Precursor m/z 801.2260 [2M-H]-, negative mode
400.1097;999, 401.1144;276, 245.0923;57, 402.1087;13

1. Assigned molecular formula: C18H19N5O4S
2. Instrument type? Bruker timsTOF Pro 2
3. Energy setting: 40 eV
4. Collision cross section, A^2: 256.3
